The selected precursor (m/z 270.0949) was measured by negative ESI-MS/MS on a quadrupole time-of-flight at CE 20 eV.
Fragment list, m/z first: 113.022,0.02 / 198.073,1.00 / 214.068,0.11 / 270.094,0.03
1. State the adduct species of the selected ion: [M-H]-
2. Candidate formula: C13H15F2NO3
3. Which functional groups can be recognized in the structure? carboxylic acid; amide; benzene ring; aryl fluoride
4. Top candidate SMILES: CCC(=O)N(CCC(=O)O)Cc1ccc(F)c(F)c1
